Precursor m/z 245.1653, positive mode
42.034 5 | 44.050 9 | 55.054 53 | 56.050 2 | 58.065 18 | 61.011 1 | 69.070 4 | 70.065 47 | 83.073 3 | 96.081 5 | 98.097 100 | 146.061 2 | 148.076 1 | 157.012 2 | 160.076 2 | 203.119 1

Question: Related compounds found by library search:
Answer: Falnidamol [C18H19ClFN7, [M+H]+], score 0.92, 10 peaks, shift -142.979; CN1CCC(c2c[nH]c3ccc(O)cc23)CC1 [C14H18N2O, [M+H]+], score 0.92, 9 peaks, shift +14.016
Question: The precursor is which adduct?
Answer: [M+H]+
Question: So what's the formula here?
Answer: C15H20N2O
Question: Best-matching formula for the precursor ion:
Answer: C15H21N2O+
Question: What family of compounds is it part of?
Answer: Lupin alkaloids
Question: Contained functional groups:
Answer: tertiary amine, pyridine, piperidine
Question: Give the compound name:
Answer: Rhombifoline
Question: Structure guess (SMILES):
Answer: C=CCCN1CC2CC(C1)c1cccc(=O)n1C2
Question: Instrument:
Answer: Orbitrap ID-X
Question: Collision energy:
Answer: NCE 60%
